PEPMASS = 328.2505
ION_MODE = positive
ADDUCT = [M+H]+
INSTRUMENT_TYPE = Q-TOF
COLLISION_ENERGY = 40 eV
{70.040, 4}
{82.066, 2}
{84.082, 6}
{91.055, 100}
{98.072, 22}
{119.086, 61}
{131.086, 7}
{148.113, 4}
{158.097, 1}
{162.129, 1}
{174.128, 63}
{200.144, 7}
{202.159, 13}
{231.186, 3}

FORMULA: C19H29N5
SMILES: c1cccc(CC(C)N2CCC(NCc3nncn3CC)CC2)c1
